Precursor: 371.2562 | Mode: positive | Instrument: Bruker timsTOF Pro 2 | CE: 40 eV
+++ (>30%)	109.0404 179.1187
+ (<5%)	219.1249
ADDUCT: [M+H]+
FORMULA: C20H30N6O
FRAGMENTS: 179.1187 C10H15N2O+; 109.0404 C5H5N2O+
NAME: N-methyl-N-{1-[5-methyl-1-(3-methylbutyl)-1H-pyrazole-4-carbonyl]piperidin-4-yl}pyridazin-3-amine
SMILES: CC(C)CCn1ncc(C(=O)N2CCC(N(C)c3cccnn3)CC2)c1C
